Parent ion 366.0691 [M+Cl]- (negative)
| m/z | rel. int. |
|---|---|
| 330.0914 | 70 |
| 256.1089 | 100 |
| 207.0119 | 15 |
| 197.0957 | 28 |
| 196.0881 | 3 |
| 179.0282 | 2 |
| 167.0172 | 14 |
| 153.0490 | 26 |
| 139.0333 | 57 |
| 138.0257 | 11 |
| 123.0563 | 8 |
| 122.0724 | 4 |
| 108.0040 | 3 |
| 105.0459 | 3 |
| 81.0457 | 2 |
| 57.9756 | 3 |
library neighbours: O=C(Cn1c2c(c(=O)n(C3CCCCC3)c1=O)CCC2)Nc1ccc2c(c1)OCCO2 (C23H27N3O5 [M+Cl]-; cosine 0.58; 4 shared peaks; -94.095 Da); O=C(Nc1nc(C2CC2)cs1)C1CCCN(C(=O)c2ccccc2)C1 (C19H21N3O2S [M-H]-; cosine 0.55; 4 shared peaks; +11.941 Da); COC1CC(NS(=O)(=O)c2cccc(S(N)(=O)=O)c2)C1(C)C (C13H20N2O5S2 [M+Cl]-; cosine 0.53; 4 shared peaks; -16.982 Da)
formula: C16H17N3O3S
neutral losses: ClH (hydrogen chloride) to 330.0914
groups: ester; amide; methoxy; thioether; benzene ring; pyrimidine
smiles: COC(=O)c1cccc(NC(=O)CSc2cc(C)nc(C)n2)c1
instrument: Orbitrap ID-X, MSn scans merged into one pseudo-MS2
collision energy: merged NCE 15/20/40/60
